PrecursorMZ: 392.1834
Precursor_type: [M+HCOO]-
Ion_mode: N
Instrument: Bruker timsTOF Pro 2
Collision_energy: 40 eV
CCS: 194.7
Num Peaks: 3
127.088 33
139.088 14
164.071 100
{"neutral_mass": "347.1845", "candidate_formulas": "C18H31ClFNS (+0.6 ppm), C18H25N3O4 (+2.0 ppm), C18H25F4NO (-5.8 ppm), C23H25NO2 (-9.6 ppm); 35 CHNOPSFCl formulas within 10 ppm", "formula": "C18H25N3O4", "fragments": "164.071 C9H10NO2-, 139.088 C7H11N2O-, 127.088 C6H11N2O-", "smiles": "COc1cc(C(=O)NCCC(=O)N2CCN(C(C)=O)CC2)ccc1C"}
